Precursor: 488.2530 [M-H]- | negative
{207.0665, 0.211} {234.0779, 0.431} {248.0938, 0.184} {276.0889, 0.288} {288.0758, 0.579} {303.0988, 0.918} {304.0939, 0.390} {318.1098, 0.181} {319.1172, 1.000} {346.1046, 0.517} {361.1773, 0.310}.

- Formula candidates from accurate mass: C25H31N9O2 (+0.4 ppm), C19H41FN3O8P (-2.6 ppm), C24H43NO5S2 (+4.1 ppm); 77 CHNOPSFCl formulas within 5 ppm
- Top-ranked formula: C25H31N9O2
- What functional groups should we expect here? amide, methoxy, tertiary amine, benzene ring, indole, piperazine, pyrazole
- Tentative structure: COc1nn(C)cc1Nc1nccc(-c2c[nH]c3c(NC(=O)C(C)N4CCN(C)CC4)cccc23)n1
- Exam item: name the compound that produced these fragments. golidocitinib
- Instrument: Orbitrap ID-X
- CE: NCE 60
